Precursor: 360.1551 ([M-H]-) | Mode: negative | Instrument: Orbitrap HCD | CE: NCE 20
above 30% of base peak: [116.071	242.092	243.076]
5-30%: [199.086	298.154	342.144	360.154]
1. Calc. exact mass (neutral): 361.1638
2. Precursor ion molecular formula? C18H22N3O5-
3. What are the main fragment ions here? 243.076 C13H11N2O3-; 242.092 C13H12N3O2-; 116.071 C5H10NO2-
4. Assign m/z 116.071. C5H10NO2-
5. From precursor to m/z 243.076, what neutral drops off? C5H11NO2
6. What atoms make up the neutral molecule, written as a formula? C18H23N3O5
7. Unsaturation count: 9
8. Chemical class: Carboxylic acids and derivatives
9. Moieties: carboxylic acid; amide; benzene ring; pyrimidine
10. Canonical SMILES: C(C(=O)NC(C(=O)O)C(C)C)(C(C)C)n1c(=O)[nH]c2ccccc2c1=O
